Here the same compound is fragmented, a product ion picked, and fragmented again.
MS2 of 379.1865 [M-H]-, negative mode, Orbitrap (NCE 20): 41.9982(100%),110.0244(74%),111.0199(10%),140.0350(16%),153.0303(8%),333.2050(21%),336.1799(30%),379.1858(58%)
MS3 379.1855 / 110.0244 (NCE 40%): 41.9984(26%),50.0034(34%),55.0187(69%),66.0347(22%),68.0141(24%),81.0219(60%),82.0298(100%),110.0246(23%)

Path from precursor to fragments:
C19H27N2O6-, minus C14H23NO4 gives C5H4NO2-
{"formula": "C19H28N2O6", "class": "Pyrimidine nucleosides", "smiles": "C1(n2ccc(=O)[nH]c2=O)OC(COCC=C(C)CCC=C(C)C)C(O)C1O", "name": "Simamycin"}
